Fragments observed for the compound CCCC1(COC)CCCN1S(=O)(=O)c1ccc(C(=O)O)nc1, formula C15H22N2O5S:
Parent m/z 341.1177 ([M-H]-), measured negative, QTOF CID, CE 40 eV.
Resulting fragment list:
TALL [30-100%]: [63.963 [O2S-], 64.971 [HO2S-], 140.989 [C5H3NO2S-], 220.101 [C9H18NO3S-]]
